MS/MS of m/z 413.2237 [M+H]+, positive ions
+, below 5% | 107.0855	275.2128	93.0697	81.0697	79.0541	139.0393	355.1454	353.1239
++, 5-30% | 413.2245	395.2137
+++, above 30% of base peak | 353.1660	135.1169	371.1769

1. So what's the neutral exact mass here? 412.2151
2. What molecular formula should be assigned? C27H28N2O2
3. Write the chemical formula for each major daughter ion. 371.1769 C24H23N2O2+, 353.1660 C24H21N2O+, 135.1169 C10H15+
4. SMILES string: CC(C)Oc1ccc(-n2cnc3cc(C=Cc4ccc(C(C)(C)O)cc4)ccc32)cc1
5. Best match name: (E)-LHF-535
6. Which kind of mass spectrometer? Orbitrap ID-X
7. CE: 45% (normalized)
